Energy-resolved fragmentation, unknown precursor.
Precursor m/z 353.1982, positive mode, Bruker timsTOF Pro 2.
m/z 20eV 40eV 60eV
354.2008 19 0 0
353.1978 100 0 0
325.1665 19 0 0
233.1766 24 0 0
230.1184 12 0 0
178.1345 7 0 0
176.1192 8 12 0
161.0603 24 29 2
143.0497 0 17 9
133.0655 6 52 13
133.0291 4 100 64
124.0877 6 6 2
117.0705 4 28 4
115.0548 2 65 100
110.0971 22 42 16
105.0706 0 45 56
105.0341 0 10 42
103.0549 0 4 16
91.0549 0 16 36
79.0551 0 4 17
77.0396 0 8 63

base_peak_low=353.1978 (C20H25N4O2+); base_peak_high=115.0548 (C9H7+)
{"adduct": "[M+H]+", "fragments": "325.1665 C18H21N4O2+; 230.1184 C14H16NO2+; 176.1192 C10H14N3+; 161.0603 C10H9O2+; 143.0497 C10H7O+; 133.0655 C9H9O+; 133.0291 C8H5O2+; 117.0705 C9H9+", "formula": "C20H24N4O2", "smiles": "CN(Cc1ncccn1)C1CCN(C(=O)c2ccccc2OC2CC2)C1"}
